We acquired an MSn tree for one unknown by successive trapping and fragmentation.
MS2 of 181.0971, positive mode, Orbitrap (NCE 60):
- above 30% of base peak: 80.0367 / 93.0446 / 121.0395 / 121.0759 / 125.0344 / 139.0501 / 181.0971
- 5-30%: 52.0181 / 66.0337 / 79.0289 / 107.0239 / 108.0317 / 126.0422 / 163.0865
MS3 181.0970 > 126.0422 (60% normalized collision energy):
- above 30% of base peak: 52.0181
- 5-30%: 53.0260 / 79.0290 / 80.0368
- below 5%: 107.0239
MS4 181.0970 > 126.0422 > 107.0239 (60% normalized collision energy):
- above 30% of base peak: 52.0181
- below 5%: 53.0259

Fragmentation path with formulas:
C9H13N2O2+ -(C4H7)-> C5H6N2O2+ -(H3O)-> C5H3N2O+
Adduct	[M+H]+
Formula	C9H12N2O2
Smiles	CC1CCc2nc(C(=O)O)cn2C1
